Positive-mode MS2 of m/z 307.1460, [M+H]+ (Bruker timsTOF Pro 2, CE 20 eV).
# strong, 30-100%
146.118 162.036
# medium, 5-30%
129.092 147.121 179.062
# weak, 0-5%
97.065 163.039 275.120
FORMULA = C16H19FN2O3
FRAGMENTS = 179.062 C9H8FN2O+, 162.036 C9H5FNO+, 146.118 C7H16NO2+, 129.092 C7H13O2+
SMILES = CCC(C)(CC(=O)OC)NC(=O)c1c[nH]c2cc(F)ccc12
